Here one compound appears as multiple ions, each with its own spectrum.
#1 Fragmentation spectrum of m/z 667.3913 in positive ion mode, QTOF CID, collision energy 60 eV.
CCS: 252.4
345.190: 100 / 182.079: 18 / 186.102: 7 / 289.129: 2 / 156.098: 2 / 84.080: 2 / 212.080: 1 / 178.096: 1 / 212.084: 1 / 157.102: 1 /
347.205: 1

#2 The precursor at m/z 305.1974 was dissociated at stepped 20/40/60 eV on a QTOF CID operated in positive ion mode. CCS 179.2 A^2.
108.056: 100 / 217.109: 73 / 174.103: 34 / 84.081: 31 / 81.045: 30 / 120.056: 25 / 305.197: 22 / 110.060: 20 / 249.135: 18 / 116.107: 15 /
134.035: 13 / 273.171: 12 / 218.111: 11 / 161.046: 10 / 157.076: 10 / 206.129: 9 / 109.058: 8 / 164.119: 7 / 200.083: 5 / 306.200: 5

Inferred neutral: 322.2010 from 667.3913 as [2M+Na]+, 322.2007 from 305.1974 as [M+H-H2O]+
Formula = C16H26N4O3
Fragments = from the [M+H-H2O]+ precursor, 217.109 C11H13N4O+, 174.103 C10H12N3+, 108.056 C5H6N3+, 84.081 C5H10N+, 81.045 C4H5N2+
Smiles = COCCC(C)(O)CNC(=O)Nc1cc(C#N)cn1C(C)(C)C
